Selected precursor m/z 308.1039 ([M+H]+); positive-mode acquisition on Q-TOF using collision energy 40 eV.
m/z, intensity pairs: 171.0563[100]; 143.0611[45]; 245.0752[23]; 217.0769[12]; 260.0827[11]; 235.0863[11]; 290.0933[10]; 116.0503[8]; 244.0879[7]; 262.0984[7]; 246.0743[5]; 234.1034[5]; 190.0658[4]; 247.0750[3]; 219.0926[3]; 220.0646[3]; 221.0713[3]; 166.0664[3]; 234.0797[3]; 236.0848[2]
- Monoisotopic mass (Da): 307.0957
- Top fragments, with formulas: 290.0933 C17H12N3O2+; 260.0827 C16H10N3O+; 244.0879 C16H10N3+; 171.0563 C10H7N2O+; 143.0611 C9H7N2+
- What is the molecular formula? C17H13N3O3
- Total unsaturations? 13
- Connectivity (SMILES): O=C(O)c1cccc(NC(=O)c2cccc(-n3cccn3)c2)c1
